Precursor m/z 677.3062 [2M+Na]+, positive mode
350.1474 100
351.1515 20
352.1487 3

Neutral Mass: 327.1583
Formula: C18H21N3O3
Smiles: Cc1cccc(C2CC2C(=O)N2CCC(c3n[nH]c(=O)o3)CC2)c1
Instrument: Bruker timsTOF Pro 2
Collision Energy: 20 eV
Ccs: 252.8
